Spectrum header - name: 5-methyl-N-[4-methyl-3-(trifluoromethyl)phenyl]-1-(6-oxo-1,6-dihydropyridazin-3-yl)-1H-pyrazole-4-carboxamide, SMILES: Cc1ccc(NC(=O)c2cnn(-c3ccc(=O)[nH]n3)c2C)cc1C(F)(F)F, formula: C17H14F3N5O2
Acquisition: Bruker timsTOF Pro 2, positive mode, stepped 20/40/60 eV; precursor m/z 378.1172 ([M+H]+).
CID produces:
strong (>30%): 203.057 [C9H7N4O2+] 378.117 [C17H15F3N5O2+]
medium (5-30%): 146.048 148.051 182.042 [C9H6F2NO+] 358.111 [C17H14F2N5O2+]
weak (<5%): 108.056 [C5H6N3+] 109.041 118.053 122.036 136.051 174.053 [C8H7F3N+] 175.061 [C8H7N4O+] 177.078 338.105 [C17H13FN5O2+]
CCS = 190.8
